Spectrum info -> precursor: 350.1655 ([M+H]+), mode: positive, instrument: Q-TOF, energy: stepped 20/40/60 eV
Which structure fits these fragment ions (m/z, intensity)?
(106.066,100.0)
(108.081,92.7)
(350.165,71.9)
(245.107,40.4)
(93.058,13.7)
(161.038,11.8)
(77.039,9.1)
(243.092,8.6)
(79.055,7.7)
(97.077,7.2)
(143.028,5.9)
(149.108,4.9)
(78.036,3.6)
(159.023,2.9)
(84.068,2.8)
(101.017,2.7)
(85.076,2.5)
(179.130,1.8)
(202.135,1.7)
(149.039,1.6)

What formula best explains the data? C16H23N5O2S. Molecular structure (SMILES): Cc1ncccc1CN1CCN(S(=O)(=O)c2cn(C)c(C)n2)CC1.
